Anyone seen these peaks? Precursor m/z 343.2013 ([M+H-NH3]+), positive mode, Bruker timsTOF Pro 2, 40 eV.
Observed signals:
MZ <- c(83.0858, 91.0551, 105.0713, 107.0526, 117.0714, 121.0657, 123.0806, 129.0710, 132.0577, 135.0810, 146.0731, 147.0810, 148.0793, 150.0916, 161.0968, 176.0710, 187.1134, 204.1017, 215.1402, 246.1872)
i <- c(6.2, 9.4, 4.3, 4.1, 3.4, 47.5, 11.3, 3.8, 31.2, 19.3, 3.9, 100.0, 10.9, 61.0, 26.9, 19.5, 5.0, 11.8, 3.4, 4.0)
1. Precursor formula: C20H27N2O3+
2. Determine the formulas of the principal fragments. 150.0916 C9H12NO+, 147.0810 C10H11O+, 121.0657 C8H9O+
3. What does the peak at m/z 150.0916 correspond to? C9H12NO+
4. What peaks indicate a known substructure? 121.0657 = methoxybenzyl; 91.0551 = benzyl/tropylium
5. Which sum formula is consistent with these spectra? C20H29N3O3
6. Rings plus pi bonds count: 8
7. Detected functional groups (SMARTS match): amide, methoxy, urea, benzene ring
8. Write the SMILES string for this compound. COc1ccc2c(c1)CN(C(=O)CCNC(N)=O)C(C1CCCCC1)C2
9. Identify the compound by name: [3-(3-cyclohexyl-7-methoxy-1,2,3,4-tetrahydroisoquinolin-2-yl)-3-oxopropyl]urea
